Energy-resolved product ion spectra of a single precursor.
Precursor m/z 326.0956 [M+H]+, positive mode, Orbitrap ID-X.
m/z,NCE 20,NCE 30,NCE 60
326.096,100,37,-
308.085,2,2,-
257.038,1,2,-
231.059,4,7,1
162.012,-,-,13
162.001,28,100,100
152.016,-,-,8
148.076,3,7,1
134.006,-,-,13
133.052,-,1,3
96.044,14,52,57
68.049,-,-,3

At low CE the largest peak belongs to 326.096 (C17H16N3O2S+); by high CE, 162.001 (C8H4NOS+) is largest.
Question: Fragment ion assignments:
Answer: 162.001 C8H4NOS+, 134.006 C7H4NS+, 96.044 C5H6NO+
Question: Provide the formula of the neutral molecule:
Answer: C17H15N3O2S
Question: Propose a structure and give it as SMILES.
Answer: O=C(c1ccc2ncsc2c1)N1CC(COc2cccnc2)C1
